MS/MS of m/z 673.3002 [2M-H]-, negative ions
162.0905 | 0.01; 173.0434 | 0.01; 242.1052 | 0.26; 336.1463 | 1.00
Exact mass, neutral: 337.1539. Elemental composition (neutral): C18H19N5O2. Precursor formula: C36H37N10O4-. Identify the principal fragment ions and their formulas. 336.1463 C18H18N5O2-, 242.1052 C12H12N5O-. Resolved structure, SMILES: Cc1nc2ccc(NC(=O)N3CCCC3c3ccc(O)cc3)cn2n1. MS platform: Bruker timsTOF Pro 2. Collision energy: 20 eV. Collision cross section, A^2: 271.0.
